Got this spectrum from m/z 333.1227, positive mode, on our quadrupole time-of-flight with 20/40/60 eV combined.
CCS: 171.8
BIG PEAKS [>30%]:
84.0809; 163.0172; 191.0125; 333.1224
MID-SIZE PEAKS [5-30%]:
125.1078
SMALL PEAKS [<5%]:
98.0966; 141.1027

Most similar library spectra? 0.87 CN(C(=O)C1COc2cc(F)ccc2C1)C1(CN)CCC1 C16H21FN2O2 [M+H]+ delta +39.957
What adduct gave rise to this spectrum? [M+H]+
Formulas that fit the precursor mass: C15H17ClN6O (+0.6 ppm), C11H22ClFN2O6 (+1.1 ppm), C15H16F4N2O2 (+1.9 ppm), C14H18F2N2O5 (-8.9 ppm), C12H21ClN6OS (-9.6 ppm); 75 CHNOPSFCl formulas within 10 ppm
Molecular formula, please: C15H16F4N2O2
Which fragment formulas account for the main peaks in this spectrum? 125.1078 C7H13N2+, 98.0966 C6H12N+, 84.0809 C5H10N+
Calculate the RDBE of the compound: 7
Enter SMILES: CN(C(=O)c1ccc(F)c(C(F)(F)F)c1)C1CCCCNC1=O
